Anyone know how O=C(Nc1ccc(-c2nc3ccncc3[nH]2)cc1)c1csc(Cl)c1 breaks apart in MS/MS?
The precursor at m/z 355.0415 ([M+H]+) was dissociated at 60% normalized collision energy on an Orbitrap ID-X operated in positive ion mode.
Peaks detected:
355.041[5] [C17H12ClN4OS+], 237.077[41] [C13H9N4O+], 212.082[100], 211.098[77] [C12H11N4+], 210.090[86], 209.082[15] [C12H9N4+], 194.071[8] [C12H8N3+], 184.087[56], 183.079[68], 182.072[3], 157.076[2], 144.951[39] [C5H2ClOS+], 93.045[7]
